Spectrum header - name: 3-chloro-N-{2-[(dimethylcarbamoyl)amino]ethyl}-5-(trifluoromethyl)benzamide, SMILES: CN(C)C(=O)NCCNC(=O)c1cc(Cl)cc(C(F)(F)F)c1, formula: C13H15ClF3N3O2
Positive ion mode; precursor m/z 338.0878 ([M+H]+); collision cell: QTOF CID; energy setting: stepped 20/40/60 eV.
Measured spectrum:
        #       m/e Intensity     label
        1   72.0451        53   C3H6NO+
        2  178.9879       367 C7H3ClF3+
        3  206.9830       999 C8H3ClF3O+
        4  249.0405        66 C10H9ClF3N2+
        5  250.0246        31 C10H8ClF3NO+
        6  293.0303       259 C11H9ClF3N2O2+
        7  338.0879        56 C13H16ClF3N3O2+
